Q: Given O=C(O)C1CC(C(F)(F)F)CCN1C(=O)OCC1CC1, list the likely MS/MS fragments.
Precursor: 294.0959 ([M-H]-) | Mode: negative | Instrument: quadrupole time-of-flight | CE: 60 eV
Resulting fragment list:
LARGE [30-100%] at m/z 68.9953 [CF3-], 102.0149 [C4H2F2N-].
MEDIUM [5-30%] at m/z 69.0332 [C4H5O-], 82.0086, 92.0491 [C6H6N-], 110.0408, 130.0475 [C6H6F2N-], 150.0570.
SMALL [0-5%] at m/z 80.0477, 196.0606 [C9H10NO4-].
Collision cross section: 184.1
